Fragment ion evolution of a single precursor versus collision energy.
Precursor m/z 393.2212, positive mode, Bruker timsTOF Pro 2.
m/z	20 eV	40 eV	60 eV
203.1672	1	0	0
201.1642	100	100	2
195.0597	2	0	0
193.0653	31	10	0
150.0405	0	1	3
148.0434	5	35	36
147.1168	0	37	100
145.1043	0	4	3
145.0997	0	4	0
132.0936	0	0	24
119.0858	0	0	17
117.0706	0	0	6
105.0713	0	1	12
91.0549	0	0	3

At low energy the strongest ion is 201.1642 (C15H21+), but at high energy 147.1168 (C11H15+) outgrows it.
In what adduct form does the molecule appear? [M+H]+. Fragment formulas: 201.1642 C15H21+; 148.0434 C5H10NO2S+; 147.1168 C11H15+; 132.0936 C10H12+; 119.0858 C9H11+. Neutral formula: C21H32N2O3S. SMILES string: CC(C)(C)c1ccc(C2(NC(=O)CN3CCS(=O)(=O)CC3)CCCC2)cc1.
